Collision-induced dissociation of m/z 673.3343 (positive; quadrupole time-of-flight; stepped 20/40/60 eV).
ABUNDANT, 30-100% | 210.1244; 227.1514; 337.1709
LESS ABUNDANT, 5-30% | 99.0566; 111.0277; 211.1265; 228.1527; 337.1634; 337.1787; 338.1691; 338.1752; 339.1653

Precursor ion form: [2M+H]+. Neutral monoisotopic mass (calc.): 336.1620. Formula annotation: C16H24N4O2S. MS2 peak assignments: 227.1514 C10H19N4O2+; 210.1244 C10H16N3O2+; 111.0277 C6H7S+; 99.0566 C4H7N2O+. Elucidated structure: CC(NC(=O)N1CCC(CN2CCNC2=O)CC1)c1ccsc1.
